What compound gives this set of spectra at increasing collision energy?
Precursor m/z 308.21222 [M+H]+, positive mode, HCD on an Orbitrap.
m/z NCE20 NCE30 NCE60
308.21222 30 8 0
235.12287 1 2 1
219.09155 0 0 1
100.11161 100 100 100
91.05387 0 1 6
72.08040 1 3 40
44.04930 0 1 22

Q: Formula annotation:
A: C20H25N3
Q: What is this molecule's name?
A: RL4C6UA9R2
Q: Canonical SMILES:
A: CCN(CC)CCn1c(Cc2ccccc2)nc2ccccc21
